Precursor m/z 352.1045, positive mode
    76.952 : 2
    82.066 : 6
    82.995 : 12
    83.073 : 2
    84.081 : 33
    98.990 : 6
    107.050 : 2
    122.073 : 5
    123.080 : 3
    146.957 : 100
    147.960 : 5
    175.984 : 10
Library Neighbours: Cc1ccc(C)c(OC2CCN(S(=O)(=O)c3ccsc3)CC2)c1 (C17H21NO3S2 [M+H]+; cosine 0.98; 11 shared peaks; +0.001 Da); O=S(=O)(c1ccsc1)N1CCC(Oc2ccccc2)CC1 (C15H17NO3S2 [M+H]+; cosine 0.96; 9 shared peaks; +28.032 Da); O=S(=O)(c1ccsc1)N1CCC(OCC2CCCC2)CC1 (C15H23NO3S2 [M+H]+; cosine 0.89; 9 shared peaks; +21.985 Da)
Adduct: [M+H]+
Neutral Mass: 351.0963
Candidate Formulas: C17H21NO3S2 (+2.7 ppm), C12H14ClN9O2 (+3.8 ppm), C9H24Cl2N5O3P (-6.1 ppm); 91 CHNOPSFCl formulas within 10 ppm
Formula: C17H21NO3S2
Precursor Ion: C17H22NO3S2+
Diagnostic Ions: 84.081 = tetrahydropyridinium (piperidine type)
Smiles: Cc1ccc(OC2CCN(S(=O)(=O)c3ccsc3)CC2)cc1C
Instrument: Bruker timsTOF Pro 2
Collision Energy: 40 eV
Ccs: 184.3
